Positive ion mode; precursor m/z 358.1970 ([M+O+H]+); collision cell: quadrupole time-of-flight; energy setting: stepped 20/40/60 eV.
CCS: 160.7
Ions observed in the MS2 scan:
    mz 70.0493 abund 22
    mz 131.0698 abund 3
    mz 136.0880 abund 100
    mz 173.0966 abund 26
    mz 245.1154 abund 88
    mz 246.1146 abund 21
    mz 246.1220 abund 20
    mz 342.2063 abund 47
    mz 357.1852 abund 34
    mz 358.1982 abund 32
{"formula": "C17H23N7O", "fragments": "342.2063 C17H24N7O+; 245.1154 C11H13N6O+; 136.0880 C7H10N3+", "groups": "urea, pyrazole", "smiles": "CC1=CCCN(C(=O)Nc2cnn(Cc3nnc4n3CCCC4)c2)C1"}
